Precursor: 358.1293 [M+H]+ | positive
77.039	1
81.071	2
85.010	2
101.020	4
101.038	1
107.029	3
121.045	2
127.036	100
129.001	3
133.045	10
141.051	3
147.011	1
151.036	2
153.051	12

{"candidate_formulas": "C17H21F2NO3S (+2.8 ppm), C16H24Cl2F3N (-4.9 ppm), C14H17F2N5O4 (-7.9 ppm), C16H21ClFN3O3 (-9.9 ppm); 74 CHNOPSFCl formulas within 10 ppm", "formula": "C17H21F2NO3S", "fragments": "153.051 C9H7F2+; 133.045 C9H6F+; 129.001 C5H5O2S+; 127.036 C7H5F2+", "rdbe": "7", "groups": "amide; sulfone; benzene ring; aryl fluoride", "smiles": "O=C(NCC1(c2c(F)cccc2F)CCCC1)C1CCS(=O)(=O)C1", "instrument": "Bruker timsTOF Pro 2", "collision_energy": "60 eV", "ccs": "177.6"}
